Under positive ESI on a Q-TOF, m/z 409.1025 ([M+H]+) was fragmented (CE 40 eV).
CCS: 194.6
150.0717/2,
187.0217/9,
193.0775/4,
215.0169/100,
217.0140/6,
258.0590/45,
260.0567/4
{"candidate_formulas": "C22H17FN2O3S (+2.0 ppm), C14H21F4O7P (-2.2 ppm), C15H25N2O5PS2 (+2.4 ppm), C14H22ClFN6OS2 (-4.1 ppm), C12H18ClF5N6S (+7.3 ppm); 223 CHNOPSFCl formulas within 10 ppm", "formula": "C22H17FN2O3S", "fragments": "193.0775 C10H10FN2O+; 187.0217 C11H7OS+", "name": "3-(2-fluorophenyl)-4-{4H-thieno[3,2-c]chromene-2-carbonyl}piperazin-2-one", "smiles": "O=C1NCCN(C(=O)c2cc3c(s2)-c2ccccc2OC3)C1c1ccccc1F"}
